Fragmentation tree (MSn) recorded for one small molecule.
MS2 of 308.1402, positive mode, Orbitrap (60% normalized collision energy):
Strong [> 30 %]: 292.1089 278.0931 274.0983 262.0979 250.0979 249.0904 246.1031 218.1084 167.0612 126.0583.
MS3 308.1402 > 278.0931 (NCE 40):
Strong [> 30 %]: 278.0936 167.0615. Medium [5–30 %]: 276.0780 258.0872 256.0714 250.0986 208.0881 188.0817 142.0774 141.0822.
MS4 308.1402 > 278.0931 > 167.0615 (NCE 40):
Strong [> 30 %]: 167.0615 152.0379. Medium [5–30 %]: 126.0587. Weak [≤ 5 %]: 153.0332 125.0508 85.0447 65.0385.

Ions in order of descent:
C15H19FN3O3+ -(C2H6)-> C13H13FN3O3+
1. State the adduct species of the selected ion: [M+H]+
2. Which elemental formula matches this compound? C15H18FN3O3
3. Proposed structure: CCc1ncnc(Nc2cc(OC)c(OC)c(OC)c2)c1F
